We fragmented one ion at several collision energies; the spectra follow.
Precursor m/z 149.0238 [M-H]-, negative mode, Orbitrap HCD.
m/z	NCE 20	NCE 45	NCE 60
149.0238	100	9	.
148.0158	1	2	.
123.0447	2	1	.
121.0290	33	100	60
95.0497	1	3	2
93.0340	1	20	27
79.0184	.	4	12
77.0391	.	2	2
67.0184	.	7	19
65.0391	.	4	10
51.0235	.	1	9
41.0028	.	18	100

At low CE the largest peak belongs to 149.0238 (C8H5O3-); by high CE, 41.0028 (C2HO-) is largest.
Q: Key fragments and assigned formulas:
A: 121.0290 C7H5O2-, 93.0340 C6H5O-, 79.0184 C5H3O-, 41.0028 C2HO-
Q: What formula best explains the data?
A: C8H6O3
Q: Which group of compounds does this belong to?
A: Organoheterocyclic compounds > Benzofurans
Q: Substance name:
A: 6-hydroxybenzofuran-3(2H)-one
Q: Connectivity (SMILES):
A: O=C1COc2cc(O)ccc21
